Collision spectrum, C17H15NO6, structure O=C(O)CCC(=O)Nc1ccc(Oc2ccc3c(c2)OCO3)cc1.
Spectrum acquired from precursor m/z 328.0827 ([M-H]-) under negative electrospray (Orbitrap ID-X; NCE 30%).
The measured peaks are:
99.0082; 100.0 / 107.0371; 3.4 / 163.0637; 4.4 / 228.0664; 21.4 / 282.0778; 2.8 / 284.0930; 48.4 / 310.0726; 18.8 / 328.0830; 10.3
